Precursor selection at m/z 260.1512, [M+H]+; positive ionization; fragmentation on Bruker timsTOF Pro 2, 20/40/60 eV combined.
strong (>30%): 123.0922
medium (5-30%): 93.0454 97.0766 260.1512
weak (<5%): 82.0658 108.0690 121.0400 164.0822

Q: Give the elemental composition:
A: C13H17N5O
Q: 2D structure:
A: c1(C)c(C(C)NC(=O)c2cnc(C)cn2)cnn1C
